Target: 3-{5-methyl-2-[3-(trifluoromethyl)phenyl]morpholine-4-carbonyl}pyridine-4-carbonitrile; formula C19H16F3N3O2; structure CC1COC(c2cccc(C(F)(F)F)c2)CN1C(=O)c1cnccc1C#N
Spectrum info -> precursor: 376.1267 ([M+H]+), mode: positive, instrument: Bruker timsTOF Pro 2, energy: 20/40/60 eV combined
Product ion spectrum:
Mass = 76.0192 103.0297 131.0246 133.0413 196.0942 207.0863 356.1217 376.1274
intensity = 8 41 67 8 9 8 100 50
ion = - - - - - - [C19H16F2N3O2+] [C19H17F3N3O2+]
